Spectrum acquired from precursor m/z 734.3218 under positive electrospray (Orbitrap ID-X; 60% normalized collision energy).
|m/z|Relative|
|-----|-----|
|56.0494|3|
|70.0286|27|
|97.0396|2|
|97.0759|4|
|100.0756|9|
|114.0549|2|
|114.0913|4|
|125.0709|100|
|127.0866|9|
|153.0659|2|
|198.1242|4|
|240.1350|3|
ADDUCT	[M+H]+
FORMULA	C40H49Cl2N5O4
CLASS	Stilbenes
GROUPS	amide; tertiary amine; urea; benzene ring; piperazine; morpholine; aryl chloride
SMILES	CCOc1cc(C(C)(C)C)ccc1C1=NC(C)(c2ccc(Cl)cc2)C(C)(c2ccc(Cl)cc2)N1C(=O)N1CCN(CC(=O)N2CCOCC2)CC1
